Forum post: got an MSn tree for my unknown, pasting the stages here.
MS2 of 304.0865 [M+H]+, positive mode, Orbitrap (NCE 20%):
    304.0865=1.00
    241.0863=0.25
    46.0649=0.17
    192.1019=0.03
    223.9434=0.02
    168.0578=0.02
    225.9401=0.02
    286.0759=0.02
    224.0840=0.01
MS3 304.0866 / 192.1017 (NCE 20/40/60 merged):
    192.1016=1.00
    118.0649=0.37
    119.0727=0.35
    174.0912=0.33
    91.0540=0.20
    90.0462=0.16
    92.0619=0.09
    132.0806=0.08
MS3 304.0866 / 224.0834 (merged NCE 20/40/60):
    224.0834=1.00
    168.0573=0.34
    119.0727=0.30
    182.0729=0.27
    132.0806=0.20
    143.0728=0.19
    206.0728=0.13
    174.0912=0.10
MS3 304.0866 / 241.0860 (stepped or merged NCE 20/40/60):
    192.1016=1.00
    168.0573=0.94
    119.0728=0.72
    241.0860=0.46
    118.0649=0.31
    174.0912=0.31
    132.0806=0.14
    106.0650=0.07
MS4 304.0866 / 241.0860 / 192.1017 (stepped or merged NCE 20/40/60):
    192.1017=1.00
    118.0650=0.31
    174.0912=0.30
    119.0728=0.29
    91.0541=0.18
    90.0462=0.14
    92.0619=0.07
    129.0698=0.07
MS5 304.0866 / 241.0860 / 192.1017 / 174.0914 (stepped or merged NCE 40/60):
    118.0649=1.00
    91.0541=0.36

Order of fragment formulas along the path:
C14H20Cl2NO2+, minus C3H6Cl2 gives C11H14NO2+
C14H20Cl2NO2+, minus C2H5ClO gives C12H15ClNO+
C14H20Cl2NO2+, minus C2H4Cl gives C12H16ClNO2+, minus CH2Cl gives C11H14NO2+, minus H2O gives C11H12NO+
Which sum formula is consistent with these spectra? C14H19Cl2NO2
Chemotaxonomic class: Organonitrogen compounds / Nitrogen mustard compounds
Translate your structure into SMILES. O=C(O)CCCc1ccc(N(CCCl)CCCl)cc1
Name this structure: chlorambucil
